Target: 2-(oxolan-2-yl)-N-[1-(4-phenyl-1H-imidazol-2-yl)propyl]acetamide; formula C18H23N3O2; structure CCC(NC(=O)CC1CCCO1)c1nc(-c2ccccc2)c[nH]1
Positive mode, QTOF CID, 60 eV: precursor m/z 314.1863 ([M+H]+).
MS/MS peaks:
71.0493;6 (C4H7O+)
91.0544;100
103.0547;5
104.0503;4
117.0578;34
118.0656;94
130.0658;4
143.0730;3
144.0688;26 (C9H8N2+)
157.0765;8 (C10H9N2+)
169.0762;3 (C11H9N2+)
170.0839;5 (C11H10N2+)
185.1078;27 (C12H13N2+)
